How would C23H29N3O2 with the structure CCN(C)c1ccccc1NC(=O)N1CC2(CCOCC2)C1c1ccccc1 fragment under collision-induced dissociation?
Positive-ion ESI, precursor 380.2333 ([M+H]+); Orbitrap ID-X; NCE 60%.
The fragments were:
strong (>30%): 148.063 149.071
medium (5-30%): 161.034 177.102
weak (<5%): 91.054 121.076 134.047 147.055
